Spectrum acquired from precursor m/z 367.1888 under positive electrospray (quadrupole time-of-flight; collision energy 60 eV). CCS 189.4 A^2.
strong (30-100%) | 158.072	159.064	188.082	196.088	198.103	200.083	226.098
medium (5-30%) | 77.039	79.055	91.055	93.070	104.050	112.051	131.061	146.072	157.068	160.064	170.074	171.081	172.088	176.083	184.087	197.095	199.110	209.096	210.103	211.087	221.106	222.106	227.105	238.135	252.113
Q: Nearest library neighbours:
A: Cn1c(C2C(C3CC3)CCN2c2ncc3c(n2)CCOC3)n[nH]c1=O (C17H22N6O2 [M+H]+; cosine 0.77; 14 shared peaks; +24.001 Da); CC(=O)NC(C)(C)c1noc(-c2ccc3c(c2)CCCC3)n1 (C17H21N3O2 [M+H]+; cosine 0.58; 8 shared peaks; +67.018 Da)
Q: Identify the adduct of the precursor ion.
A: [M+H]+
Q: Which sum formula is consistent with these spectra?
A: C19H22N6O2
Q: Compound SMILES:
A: Cn1c(C2C(C3CC3)CCN2c2nc3c(cc2C#N)CCOC3)n[nH]c1=O
